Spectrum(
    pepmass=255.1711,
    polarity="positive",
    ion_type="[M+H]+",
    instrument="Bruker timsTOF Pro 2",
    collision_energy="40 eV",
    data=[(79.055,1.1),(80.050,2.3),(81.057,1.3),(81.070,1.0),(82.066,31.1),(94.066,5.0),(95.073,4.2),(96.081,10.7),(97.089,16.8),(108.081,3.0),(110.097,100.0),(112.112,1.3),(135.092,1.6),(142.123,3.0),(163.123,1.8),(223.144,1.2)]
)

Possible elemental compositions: C13H22N2O3 (+3.1 ppm), C11H24F2N2S (+3.9 ppm), C13H22F4 (-7.6 ppm), C13H25ClF2 (+10.0 ppm); 8 CHNOPSFCl formulas within 10 ppm. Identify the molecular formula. C13H22N2O3. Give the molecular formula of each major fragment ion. 110.097 C7H12N+; 97.089 C6H11N+; 96.081 C6H10N+; 94.066 C6H8N+; 82.066 C5H8N+. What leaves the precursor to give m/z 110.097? C6H11NO3. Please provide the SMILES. COCc1cc(CN2CCCC(C)(OC)C2)no1.
